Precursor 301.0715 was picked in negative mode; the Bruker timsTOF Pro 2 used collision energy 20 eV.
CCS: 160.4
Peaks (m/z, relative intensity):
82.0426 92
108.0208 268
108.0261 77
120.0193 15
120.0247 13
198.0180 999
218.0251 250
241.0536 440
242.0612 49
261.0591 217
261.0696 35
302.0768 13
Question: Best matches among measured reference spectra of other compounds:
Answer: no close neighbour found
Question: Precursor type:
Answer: [M-H]-
Question: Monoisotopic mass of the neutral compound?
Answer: 302.0791
Question: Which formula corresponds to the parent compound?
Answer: C12H10F4N4O
Question: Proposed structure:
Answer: c1(C(NC(=O)Nc2cc[nH]n2)C(F)(F)F)ccc(F)cc1
